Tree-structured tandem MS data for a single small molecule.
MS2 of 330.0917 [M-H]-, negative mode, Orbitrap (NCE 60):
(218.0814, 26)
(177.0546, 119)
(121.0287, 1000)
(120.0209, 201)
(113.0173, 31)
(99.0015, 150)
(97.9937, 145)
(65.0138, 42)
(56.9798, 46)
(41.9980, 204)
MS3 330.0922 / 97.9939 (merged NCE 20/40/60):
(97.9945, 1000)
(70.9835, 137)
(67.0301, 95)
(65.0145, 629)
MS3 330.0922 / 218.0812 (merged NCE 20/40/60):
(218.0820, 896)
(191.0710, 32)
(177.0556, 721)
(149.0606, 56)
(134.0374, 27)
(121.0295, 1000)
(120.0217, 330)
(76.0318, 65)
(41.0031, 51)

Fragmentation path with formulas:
C16H16N3O3S-, minus C13H14NO3 gives C3H2N2S-
C16H16N3O3S-, minus C4H4N2S gives C12H12NO3-
Top-ranked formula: C16H17N3O3S
Compound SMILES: COC(=O)c1ccc(C(=O)NC2CCN(c3nccs3)C2)cc1
